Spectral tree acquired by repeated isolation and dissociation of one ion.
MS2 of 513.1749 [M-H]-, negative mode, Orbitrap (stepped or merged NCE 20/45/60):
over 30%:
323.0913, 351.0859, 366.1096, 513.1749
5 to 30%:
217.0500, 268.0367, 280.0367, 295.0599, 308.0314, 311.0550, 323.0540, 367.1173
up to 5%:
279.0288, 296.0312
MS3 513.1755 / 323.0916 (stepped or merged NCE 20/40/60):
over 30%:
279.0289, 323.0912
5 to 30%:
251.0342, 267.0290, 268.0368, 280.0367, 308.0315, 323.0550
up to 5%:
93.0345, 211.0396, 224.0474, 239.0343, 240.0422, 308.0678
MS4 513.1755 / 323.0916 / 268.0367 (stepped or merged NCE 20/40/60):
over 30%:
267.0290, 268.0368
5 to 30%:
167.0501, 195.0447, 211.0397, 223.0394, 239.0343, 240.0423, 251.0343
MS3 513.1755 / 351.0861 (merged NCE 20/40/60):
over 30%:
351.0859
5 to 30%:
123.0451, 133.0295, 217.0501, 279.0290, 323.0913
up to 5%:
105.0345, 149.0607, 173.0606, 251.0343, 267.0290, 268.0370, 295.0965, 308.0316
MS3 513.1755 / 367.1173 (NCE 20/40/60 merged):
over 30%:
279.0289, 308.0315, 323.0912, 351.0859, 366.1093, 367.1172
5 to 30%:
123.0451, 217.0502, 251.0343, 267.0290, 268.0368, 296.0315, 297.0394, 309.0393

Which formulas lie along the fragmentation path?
C27H29O10-, minus C8H14O5 gives C19H15O5-, minus C4H7 gives C15H8O5-
C27H29O10-, minus C7H14O4 gives C20H15O6-
C27H29O10-, minus C6H10O4 gives C21H19O6-
FORMULA: C27H30O10
CLASS: Flavonoid glycosides
NAME: Baohuoside I
SMILES: OC1C(O)C(C)OC(Oc2c(-c3ccc(OC)cc3)oc3c(CC=C(C)C)c(O)cc(O)c3c2=O)C1O
MAIN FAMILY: Berberidaceae
